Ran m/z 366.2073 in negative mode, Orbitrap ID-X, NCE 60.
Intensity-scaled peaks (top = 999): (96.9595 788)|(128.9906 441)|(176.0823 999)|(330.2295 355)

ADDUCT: [M+Cl]-
NEUTRAL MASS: 331.2372
PRECURSOR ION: C18H29ClN5O-
FRAGMENTS: 330.2295 C18H28N5O-; 176.0823 C9H10N3O-
NEUTRAL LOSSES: ClH (hydrogen chloride) to 330.2295
FORMULA: C18H29N5O
RDBE: 7
GROUPS: tertiary amine, urea, piperidine, pyrrolidine, pyrimidine
SMILES: CC(C)(C)c1ncc(NC(=O)N2CCCC(N3CCCC3)C2)cn1
